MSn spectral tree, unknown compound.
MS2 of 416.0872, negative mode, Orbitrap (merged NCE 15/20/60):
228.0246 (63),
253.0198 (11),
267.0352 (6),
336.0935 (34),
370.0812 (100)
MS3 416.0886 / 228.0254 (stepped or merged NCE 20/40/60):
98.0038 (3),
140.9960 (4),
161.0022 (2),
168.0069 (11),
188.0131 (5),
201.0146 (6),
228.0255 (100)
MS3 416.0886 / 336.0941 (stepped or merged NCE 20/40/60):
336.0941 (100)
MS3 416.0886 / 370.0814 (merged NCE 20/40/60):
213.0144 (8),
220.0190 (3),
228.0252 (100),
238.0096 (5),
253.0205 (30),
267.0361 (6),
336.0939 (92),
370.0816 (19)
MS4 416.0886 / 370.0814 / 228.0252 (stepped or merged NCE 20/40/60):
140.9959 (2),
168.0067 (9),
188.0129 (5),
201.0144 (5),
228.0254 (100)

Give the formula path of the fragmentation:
C15H16F6N3O2S-, minus C7H12N2O2S gives C8H4F6N-
C15H16F6N3O2S-, minus CH2O2 gives C14H14F6N3S-, minus C6H10N2S gives C8H4F6N-
{"adduct": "[M+HCOO]-", "formula": "C14H15F6N3S", "smiles": "FC(F)(F)c1cc(NC(=S)NCC2CCCN2)cc(C(F)(F)F)c1"}
